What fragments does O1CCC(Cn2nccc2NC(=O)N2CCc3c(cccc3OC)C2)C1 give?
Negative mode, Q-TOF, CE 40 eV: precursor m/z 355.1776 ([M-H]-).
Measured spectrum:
81.0324=21 82.0402=100 107.0114=8 108.0197=10 132.0456=15 136.0879=87 144.0449=19 145.0529=21 146.0616=36 147.0678=20 148.0875=16 160.0772=6 166.0983=40 174.0555=5 192.0779=9 355.1764=6
CCS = 190.8
